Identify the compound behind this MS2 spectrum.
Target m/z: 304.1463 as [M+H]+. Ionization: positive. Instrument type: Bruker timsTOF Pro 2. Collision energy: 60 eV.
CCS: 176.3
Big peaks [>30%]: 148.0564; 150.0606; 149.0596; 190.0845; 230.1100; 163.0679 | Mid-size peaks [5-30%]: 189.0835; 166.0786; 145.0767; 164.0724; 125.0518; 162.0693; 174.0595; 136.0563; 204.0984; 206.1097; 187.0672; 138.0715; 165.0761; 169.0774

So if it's [M+H]+, the molecule itself is 304.1463 - 1.0073 = 303.1390 Da.
Formula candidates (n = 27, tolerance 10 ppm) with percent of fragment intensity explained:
C7H20F2N7O2P +2.0 ppm, 83%
C16H18FN3O2 +2.4 ppm, 86%
C9H15F2N9O +7.5 ppm, 82%
C11H21N5O3S +8.3 ppm, 82%
C11H16F3N7 -9.6 ppm, 82%
Preferred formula C16H18FN3O2 -- +2.4 ppm, RDBE 9, strongest fragment support.
Explained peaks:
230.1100 C13H13FN3+, loss of C3H6O2
189.0835 C11H10FN2+, loss of C5H9NO2
174.0595 C10H7FN2+, loss of C6H12NO2
148.0564 C9H7FN+, loss of C7H12N2O2
136.0563 C8H7FN+, loss of C8H12N2O2
Parts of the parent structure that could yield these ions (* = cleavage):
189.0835 *c1ccc(-n2nc(C)cc2C)c(F)c1
In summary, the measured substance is n1c(C)cc(C)n1-c1ccc(NC(=O)C2CCCO2)cc1F, of composition C16H18FN3O2.
